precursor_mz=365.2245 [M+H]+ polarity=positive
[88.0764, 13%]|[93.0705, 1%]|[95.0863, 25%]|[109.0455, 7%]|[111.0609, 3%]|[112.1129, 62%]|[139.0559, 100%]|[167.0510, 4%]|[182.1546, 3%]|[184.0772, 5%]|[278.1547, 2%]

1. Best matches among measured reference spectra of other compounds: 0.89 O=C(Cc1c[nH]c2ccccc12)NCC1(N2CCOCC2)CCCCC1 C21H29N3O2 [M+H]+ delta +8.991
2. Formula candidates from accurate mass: C20H29FN2O3 (+2.8 ppm), C17H33FN2O3S (-6.5 ppm), C15H27F3N6O (-7.2 ppm), C17H30F6O (-7.9 ppm), C18H28F4N2O (+9.5 ppm); 34 CHNOPSFCl formulas within 10 ppm
3. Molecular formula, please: C20H29FN2O3
4. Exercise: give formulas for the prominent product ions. 139.0559 C8H8FO+; 112.1129 C7H14N+; 109.0455 C7H6F+; 95.0863 C7H11+; 88.0764 C4H10NO+
5. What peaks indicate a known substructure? 109.0455 = fluorobenzyl
6. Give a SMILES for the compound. COc1ccc(F)cc1CC(=O)NC(C)C1(N2CCOCC2)CCCC1
7. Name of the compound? 2-(5-fluoro-2-methoxyphenyl)-N-{1-[1-(morpholin-4-yl)cyclopentyl]ethyl}acetamide
8. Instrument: Bruker timsTOF Pro 2
9. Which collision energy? 40 eV
10. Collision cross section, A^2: 182.0
